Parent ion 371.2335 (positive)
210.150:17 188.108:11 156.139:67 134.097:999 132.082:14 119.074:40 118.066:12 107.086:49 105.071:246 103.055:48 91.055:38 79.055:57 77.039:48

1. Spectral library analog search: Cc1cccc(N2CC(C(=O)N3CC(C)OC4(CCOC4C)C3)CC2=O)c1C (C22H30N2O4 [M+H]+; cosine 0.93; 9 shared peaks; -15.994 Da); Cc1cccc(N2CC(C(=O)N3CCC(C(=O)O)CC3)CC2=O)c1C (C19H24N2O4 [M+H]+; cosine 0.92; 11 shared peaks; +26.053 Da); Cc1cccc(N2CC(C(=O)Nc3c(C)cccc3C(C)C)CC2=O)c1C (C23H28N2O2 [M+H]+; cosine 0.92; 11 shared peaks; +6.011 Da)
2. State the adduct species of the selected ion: [M+H]+
3. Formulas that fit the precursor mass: C13H32FN6O3P (+1.3 ppm), C22H30N2O3 (+1.6 ppm), C17H36FO5P (-6.0 ppm); 42 CHNOPSFCl formulas within 10 ppm
4. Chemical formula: C22H30N2O3
5. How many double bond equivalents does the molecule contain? 9
6. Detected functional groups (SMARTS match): amide; lactam; benzene ring; piperidine
7. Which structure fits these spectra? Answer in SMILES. Cc1cccc(N2CC(C(=O)N3CCC(C4CCOC4)CC3)CC2=O)c1C
8. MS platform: Bruker timsTOF Pro 2
9. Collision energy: 60 eV
10. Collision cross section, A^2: 198.0
